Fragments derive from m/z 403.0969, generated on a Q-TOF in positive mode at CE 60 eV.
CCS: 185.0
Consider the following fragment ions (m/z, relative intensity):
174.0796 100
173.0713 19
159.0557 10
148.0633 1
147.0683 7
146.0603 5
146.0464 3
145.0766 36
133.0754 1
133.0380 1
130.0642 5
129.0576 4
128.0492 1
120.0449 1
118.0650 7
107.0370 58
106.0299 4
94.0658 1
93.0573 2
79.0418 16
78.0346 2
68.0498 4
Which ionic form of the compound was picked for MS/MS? [M+H]+. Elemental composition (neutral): C19H18N2O6S. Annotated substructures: carboxylic acid; aniline nitrogen; sulfonamide; benzene ring. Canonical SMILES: C1(c2nc3cc(NS(=O)(=O)c4ccc(OCC(=O)O)c(C)c4)ccc3o2)CC1.
